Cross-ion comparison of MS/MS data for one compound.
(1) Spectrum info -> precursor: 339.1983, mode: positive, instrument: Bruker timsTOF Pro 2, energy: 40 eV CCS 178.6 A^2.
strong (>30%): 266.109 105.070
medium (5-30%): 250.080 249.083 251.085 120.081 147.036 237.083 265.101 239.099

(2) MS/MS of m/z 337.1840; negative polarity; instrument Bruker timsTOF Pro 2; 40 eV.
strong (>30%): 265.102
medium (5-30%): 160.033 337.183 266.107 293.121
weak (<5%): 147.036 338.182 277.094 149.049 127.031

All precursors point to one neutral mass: 338.1910 from 339.1983 as [M+H]+; 338.1913 from 337.1840 as [M-H]-.
FORMULA: C20H23FN4
FRAGMENTS: from the [M+H]+ precursor, 266.109 C16H13FN3+; 250.080 C15H9FN3+; 249.083 C16H10FN2+; 120.081 C8H10N+; 105.070 C8H9+
SMILES: CCN(CC)Cc1cccc(CNc2ncnc3ccc(F)cc23)c1
